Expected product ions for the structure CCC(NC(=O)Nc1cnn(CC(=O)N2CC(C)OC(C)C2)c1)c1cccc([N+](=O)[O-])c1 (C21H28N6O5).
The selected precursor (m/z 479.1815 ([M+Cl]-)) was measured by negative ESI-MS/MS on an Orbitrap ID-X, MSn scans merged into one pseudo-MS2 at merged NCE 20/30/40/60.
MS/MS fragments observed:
45.9933 = 100; 54.0348 = 17; 92.0267 = 36; 117.0346 = 35; 122.0247 = 84; 128.9591 = 16; 160.0402 = 64; 175.0636 = 22; 205.0612 = 75; 339.0668 = 19; 443.2044 = 34; 479.1815 = 31
